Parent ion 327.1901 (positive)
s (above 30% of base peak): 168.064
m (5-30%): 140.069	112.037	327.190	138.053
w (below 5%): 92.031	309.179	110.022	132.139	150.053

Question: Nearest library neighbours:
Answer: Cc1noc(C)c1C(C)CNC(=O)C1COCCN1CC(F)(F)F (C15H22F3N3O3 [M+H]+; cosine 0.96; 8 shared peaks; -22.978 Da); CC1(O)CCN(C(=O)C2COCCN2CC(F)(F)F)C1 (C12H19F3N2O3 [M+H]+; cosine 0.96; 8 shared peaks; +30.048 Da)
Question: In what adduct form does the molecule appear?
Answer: [M+H]+
Question: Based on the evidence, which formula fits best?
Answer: C14H25F3N2O3
Question: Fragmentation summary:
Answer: 168.064 C6H9F3NO+; 140.069 C5H9F3N+; 138.053 C5H7F3N+; 112.037 C3H5F3N+; 92.031 C3H4F2N+
Question: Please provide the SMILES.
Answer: CC(C)(C)CC(CO)NC(=O)C1COCCN1CC(F)(F)F
Question: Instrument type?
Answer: Bruker timsTOF Pro 2
Question: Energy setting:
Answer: 20/40/60 eV combined
Question: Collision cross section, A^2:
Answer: 170.6
